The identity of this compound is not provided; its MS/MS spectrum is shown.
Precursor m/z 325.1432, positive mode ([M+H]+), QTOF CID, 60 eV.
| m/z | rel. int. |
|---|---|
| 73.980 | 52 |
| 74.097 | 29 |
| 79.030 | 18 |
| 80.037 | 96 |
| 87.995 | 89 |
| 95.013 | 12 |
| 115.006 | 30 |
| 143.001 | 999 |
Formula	C15H21ClN4O2
Smiles	CCN(CC)C(CNC(=O)c1c(Cl)cnn1C)c1ccco1
